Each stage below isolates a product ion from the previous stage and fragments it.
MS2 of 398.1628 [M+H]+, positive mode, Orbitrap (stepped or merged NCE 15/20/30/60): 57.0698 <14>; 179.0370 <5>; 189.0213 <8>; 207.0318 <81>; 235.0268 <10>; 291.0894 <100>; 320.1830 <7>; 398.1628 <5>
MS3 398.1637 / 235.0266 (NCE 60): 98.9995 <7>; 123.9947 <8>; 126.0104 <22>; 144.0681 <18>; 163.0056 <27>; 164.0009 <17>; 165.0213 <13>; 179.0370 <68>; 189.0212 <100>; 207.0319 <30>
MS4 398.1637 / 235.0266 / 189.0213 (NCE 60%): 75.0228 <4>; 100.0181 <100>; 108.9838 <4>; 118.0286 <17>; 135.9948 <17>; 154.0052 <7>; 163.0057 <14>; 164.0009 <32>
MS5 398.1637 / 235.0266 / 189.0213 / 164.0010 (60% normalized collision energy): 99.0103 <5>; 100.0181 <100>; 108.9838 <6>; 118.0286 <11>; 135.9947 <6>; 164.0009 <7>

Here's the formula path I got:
C22H25ClN3O2+, minus C11H17N gives C11H8ClN2O2+, minus CH2O2 gives C10H6ClN2+
- So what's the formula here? C22H24ClN3O2
- Annotation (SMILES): Cc1cccc(NC(=O)CCc2nc3cc(Cl)ccc3n(CC(C)C)c2=O)c1
- Compound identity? 3-(7-chloro-4-isobutyl-3-oxo-3,4-dihydro-2-quinoxalinyl)-N-(3-methylphenyl)propanamide
